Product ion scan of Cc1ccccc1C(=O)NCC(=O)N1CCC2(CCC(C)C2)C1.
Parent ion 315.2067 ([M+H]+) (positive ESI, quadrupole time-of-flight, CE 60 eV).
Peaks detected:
91.055 : 1.000 "C7H7+" / 119.050 : 0.323 "C8H7O+" / 140.144 : 0.033 "C9H18N+"
Ion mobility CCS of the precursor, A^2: 183.2
